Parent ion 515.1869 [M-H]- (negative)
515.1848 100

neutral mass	516.1944
candidate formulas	C27H28N6O3S (-0.4 ppm), C18H31ClF6N4O4 (+0.7 ppm), C19H36Cl2FN6O3P (-1.1 ppm), C19H38ClF4N2O3PS (-4.6 ppm); 199 CHNOPSFCl formulas within 5 ppm
formula	C27H28N6O3S
instrument	Orbitrap ID-X
collision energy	20% (normalized)
